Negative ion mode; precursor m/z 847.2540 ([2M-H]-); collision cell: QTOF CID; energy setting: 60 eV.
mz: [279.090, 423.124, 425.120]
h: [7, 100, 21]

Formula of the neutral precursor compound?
C22H21ClN4O3
